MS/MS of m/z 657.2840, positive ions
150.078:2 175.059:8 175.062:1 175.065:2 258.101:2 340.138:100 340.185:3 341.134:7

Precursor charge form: [2M+Na]+. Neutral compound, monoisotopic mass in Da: 317.1488. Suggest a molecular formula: C15H19N5O3. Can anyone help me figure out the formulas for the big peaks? 340.138 C15H19N5NaO3+, 175.059 C6H8N4NaO+. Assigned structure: CC(NC(=O)NCc1ccc2c(c1)OCCO2)c1nncn1C. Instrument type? Bruker timsTOF Pro 2. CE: 20/40/60 eV combined. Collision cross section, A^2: 241.8.
